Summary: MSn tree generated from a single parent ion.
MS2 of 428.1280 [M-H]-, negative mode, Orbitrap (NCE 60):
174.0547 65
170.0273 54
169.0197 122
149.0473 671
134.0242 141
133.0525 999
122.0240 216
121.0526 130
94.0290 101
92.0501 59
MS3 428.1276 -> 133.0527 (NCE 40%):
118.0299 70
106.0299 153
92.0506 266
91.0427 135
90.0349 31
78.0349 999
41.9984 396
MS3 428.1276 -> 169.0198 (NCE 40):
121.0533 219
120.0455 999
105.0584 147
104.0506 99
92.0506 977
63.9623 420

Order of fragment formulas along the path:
C21H22N3O5S- -(C13H15N2O4S)-> C8H7NO-
C21H22N3O5S- -(C14H15N2O3)-> C7H7NO2S-
Which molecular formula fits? C21H23N3O5S. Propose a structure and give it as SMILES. COc1ccc2c(c1)C1(CCN(S(=O)(=O)c3ccc(NC(C)=O)cc3)C1)C(=O)N2C. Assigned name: N-[4-({5-METHOXY-1-METHYL-2-OXO-1,2-DIHYDROSPIRO[INDOLE-3,3'-PYRROLIDIN]-1'-YL}SULFONYL)PHENYL]ACETAMIDE.
